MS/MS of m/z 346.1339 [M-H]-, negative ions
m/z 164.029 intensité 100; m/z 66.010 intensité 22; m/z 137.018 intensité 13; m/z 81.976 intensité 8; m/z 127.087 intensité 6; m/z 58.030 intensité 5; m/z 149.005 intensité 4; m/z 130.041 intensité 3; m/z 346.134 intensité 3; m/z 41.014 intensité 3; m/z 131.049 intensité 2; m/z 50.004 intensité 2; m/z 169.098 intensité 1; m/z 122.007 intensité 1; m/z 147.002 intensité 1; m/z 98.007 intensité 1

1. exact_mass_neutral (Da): 347.1416
2. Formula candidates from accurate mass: C16H21N5O2S (-1.2 ppm), C17H27Cl2NO2 (-2.0 ppm), C16H18F5N3 (-2.6 ppm), C11H24F2N3O5P (-2.8 ppm), C17H22N3O3P (+3.7 ppm); 29 CHNOPSFCl formulas within 5 ppm
3. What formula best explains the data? C16H21N5O2S
4. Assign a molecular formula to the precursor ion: C16H20N5O2S-
5. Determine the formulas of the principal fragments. 164.029 C7H6N3S-, 149.005 C6H3N3S-, 137.018 C6H5N2S-, 127.087 C6H11N2O-, 58.030 C2H4NO-
6. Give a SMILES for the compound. CC(=O)N1CCN(C(=O)CCNc2ncnc3scc(C)c23)CC1
7. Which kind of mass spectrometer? Orbitrap ID-X, MSn scans merged into one pseudo-MS2
8. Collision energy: merged NCE 20/30/40/60
